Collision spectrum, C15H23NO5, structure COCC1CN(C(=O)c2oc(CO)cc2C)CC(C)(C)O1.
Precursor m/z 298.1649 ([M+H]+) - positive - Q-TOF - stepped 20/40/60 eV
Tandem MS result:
**W ≤ 5 %** 252.159, 227.092, 116.071, 71.049
**M 5–30 %** 280.155, 266.139, 149.096, 142.123, 84.081, 83.049
**S > 30 %** 298.166, 139.040
Ion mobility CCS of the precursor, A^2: 166.6
